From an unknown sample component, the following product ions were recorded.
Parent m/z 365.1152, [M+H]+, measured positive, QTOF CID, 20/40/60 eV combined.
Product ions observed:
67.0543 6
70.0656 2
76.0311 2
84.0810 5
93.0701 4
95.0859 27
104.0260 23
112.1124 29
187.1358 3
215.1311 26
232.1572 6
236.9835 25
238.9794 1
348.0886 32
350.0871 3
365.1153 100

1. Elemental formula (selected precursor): C15H20F3N2O3S+
2. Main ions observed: 348.0886 C15H17F3NO3S+; 236.9835 C8H4F3O3S+; 232.1572 C14H20N2O+; 112.1124 C7H14N+; 104.0260 C7H4O+; 95.0859 C7H11+; 84.0810 C5H10N+; 67.0543 C5H7+
3. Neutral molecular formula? C15H19F3N2O3S
4. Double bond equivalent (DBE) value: 6
5. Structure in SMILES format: C(F)(F)(F)S(=O)(=O)c1ccc(C(=O)N2CCCCC2C(C)N)cc1
